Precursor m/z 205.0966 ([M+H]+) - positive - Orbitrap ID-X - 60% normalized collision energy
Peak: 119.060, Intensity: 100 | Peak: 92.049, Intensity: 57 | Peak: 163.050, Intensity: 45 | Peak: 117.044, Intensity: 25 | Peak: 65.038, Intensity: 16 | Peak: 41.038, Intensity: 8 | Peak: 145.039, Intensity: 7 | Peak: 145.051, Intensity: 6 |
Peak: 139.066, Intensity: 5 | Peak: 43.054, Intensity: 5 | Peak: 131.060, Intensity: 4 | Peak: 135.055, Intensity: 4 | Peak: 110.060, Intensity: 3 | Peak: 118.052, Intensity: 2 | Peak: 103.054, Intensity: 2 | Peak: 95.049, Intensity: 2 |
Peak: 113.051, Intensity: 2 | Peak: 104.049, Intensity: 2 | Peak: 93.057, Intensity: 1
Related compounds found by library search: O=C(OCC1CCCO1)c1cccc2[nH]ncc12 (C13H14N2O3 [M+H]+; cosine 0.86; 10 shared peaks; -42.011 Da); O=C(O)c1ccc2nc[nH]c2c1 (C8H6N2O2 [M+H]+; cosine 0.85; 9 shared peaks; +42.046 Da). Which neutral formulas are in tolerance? C6H13ClN6 (+1.5 ppm), C11H12N2O2 (-2.7 ppm), C6H12F4N2O (+3.7 ppm). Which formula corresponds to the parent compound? C11H12N2O2. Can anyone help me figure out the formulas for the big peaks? 163.050 C8H7N2O2+, 119.060 C7H7N2+, 117.044 C7H5N2+. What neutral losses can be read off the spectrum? C3H6 (propene) to 163.050. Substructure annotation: carboxylic acid; benzene ring; imidazole. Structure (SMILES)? c1nc2cc(C(=O)O)ccc2n1C(C)C.
